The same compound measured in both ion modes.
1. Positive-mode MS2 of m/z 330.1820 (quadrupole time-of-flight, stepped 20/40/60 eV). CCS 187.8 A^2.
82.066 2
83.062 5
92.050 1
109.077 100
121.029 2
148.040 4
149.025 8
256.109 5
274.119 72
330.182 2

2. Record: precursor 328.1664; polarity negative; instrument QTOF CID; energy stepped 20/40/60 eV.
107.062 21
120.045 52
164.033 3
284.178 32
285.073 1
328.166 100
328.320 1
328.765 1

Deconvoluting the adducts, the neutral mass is 329.1747 from 330.1820 as [M+H]+, 329.1737 from 328.1664 as [M-H]-.
1. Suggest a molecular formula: C18H23N3O3
2. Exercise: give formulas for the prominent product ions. from the [M+H]+ precursor, 274.119 C14H16N3O3+, 256.109 C14H14N3O2+, 149.025 C8H5O3+, 109.077 C6H9N2+, 83.062 C4H7N2+
3. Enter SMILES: c1(C)nn(C(C)(C)C)cc1C(C)NC(=O)c1cccc(C(=O)O)c1
